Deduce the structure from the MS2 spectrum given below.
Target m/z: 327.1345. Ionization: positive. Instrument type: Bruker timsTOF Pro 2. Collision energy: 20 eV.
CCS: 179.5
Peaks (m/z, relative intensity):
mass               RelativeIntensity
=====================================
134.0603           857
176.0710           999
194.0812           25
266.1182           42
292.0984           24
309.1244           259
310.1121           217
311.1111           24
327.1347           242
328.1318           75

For [M+H]+ the neutral molecule weighs 327.1345 - 1.0073 = 326.1272.
Formula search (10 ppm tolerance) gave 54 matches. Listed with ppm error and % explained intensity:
C11H18N8O2S -0.4 ppm, 86%
C18H18N2O4 +1.7 ppm, 86%
C15H19FN2O5 -1.8 ppm, 85%
C13H19ClN6O2 +4.4 ppm, 76%
Rather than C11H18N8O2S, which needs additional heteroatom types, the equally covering C18H18N2O4 is selected (+1.7 ppm, RDBE 11).
Fragments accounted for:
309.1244 C18H17N2O3+, loss of water (H2O)
266.1182 C17H16NO2+, loss of CH3NO2
176.0710 C10H10NO2+, loss of C8H9NO2
134.0603 C8H8NO+, loss of C10H11NO3
Fragmentation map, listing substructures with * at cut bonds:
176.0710 *C(=O)c1cc2c([nH]c1=O)CCCC2
134.0603 *Cc1cccc(C(N)=O)c1
Correct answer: NC(=O)c1cccc(COC(=O)c2cc3c([nH]c2=O)CCCC3)c1 with formula C18H18N2O4
